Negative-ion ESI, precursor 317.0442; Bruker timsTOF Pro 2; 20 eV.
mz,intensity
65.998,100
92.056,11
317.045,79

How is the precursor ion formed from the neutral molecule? [M-H]-
Which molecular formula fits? C14H11ClN4O3
Major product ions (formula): 65.998 C3NO-
Proposed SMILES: COc1cc(C(=O)Nc2cnn(-c3ccccc3Cl)c2)on1
